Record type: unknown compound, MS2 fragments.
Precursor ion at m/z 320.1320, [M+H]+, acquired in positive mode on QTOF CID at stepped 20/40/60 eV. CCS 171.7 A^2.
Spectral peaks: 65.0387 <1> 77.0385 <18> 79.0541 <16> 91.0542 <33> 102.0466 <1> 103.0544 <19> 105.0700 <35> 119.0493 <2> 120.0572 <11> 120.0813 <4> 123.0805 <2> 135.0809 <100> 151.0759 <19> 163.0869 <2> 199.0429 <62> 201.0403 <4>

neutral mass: 319.1242
precursor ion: C17H22NO3S+
diagnostic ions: 91.0542 = benzyl/tropylium, 77.0385 = phenyl
formula: C17H21NO3S
rdbe: 8
groups: methoxy, sulfonamide, benzene ring
smiles: COc1cc(C)c(S(=O)(=O)NCCc2ccccc2)cc1C
